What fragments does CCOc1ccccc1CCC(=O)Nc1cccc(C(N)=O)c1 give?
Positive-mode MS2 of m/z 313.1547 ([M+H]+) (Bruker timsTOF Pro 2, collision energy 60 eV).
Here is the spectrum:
BEGIN PEAKS
77.0390  54 (C6H5+)
79.0544  27 (C6H7+)
91.0548  96 (C7H7+)
92.0505  8 (C6H6N+)
94.0658  31 (C6H8N+)
103.0547  20 (C8H7+)
107.0499  100 (C7H7O+)
121.0654  19 (C8H9O+)
END PEAKS
Collision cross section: 177.3
